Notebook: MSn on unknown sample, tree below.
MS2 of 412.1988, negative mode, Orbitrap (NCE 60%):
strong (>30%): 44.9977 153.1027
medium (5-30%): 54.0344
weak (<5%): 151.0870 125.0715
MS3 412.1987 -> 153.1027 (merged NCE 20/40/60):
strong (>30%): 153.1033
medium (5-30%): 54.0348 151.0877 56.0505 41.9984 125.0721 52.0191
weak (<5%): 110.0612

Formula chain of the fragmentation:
C21H26N5O4- -(C13H13N3O3)-> C8H13N2O-
Question: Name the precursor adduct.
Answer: [M+HCOO]-
Question: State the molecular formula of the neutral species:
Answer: C20H25N5O2
Question: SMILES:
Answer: c1ccccc1Cn1cc(CNC(=O)N2CCCC2C(=O)NC2CC2)cn1
